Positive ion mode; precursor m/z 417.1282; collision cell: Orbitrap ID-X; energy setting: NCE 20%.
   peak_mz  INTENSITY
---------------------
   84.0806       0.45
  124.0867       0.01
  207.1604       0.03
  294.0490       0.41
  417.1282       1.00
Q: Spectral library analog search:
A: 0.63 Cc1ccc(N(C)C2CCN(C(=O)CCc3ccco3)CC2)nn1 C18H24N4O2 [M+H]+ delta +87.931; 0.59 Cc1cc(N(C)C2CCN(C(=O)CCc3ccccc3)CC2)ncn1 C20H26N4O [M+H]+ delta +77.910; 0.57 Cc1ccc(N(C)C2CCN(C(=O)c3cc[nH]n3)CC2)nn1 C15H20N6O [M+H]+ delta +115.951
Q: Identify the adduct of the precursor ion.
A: [M+H]+
Q: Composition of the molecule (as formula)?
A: C20H25BrN4O
Q: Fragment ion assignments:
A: 294.0490 C14H17BrNO+, 84.0806 C5H10N+
Q: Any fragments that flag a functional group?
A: 84.0806 = tetrahydropyridinium (piperidine type)
Q: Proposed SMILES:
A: C(CC(=O)N1CCCC(N(C)c2ncc(C)cn2)C1)c1ccccc1Br
Q: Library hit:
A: 3-(2-bromophenyl)-1-{3-[methyl(5-methylpyrimidin-2-yl)amino]piperidin-1-yl}propan-1-one
